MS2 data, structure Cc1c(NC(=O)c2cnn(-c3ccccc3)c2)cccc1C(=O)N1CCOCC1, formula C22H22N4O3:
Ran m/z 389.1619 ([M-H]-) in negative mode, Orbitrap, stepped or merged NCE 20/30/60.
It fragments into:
mz=50.0031 int=51 [C3N-], mz=92.0500 int=30, mz=106.0657 int=5 [C7H8N-]
mz=116.0500 int=8 [C8H6N-], mz=143.0608 int=100 [C9H7N2-], mz=150.0554 int=8
mz=219.1133 int=2 [C12H15N2O2-], mz=389.1620 int=86 [C22H21N4O3-]
